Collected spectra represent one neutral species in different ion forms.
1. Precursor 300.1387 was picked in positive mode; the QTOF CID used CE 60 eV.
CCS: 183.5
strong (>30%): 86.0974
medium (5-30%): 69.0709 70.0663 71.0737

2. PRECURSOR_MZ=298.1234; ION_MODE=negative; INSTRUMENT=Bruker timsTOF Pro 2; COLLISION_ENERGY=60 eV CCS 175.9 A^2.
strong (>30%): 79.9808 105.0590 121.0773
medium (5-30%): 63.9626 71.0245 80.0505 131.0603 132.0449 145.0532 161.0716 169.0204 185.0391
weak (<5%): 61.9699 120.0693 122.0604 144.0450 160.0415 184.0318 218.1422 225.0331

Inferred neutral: 299.1314 from 300.1387 as [M+H]+, 299.1307 from 298.1234 as [M-H]-
formula	C13H21N3O3S
fragments	from the [M-H]- precursor, 185.0391 C7H9N2O2S-; 161.0716 C9H9N2O-; 105.0590 C7H7N-; 80.0505 C5H6N-; 79.9808 H2NO2S-
smiles	Cc1cc(NC(=O)C(N)C(C)(C)C)cc(S(N)(=O)=O)c1
